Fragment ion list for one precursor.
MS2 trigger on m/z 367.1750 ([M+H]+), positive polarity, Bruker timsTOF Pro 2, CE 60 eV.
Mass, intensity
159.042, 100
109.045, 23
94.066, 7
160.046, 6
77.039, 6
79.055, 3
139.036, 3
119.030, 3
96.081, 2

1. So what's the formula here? C18H21F3N4O
2. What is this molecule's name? N-{1-[3-(trifluoromethyl)phenyl]butyl}-4,5,6,7-tetrahydro-1H-1,2,3-benzotriazole-5-carboxamide
3. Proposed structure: CCCC(NC(=O)C1CCc2[nH]nnc2C1)c1cccc(C(F)(F)F)c1
